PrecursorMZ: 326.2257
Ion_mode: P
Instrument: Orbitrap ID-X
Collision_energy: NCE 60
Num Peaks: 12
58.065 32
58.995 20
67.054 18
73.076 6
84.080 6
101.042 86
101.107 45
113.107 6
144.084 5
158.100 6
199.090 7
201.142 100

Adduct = [M+H]+
Formula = C17H31N3OS
Smiles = O=C(NC1CCCCC1)N1CCCN(C2CCSCC2)CC1
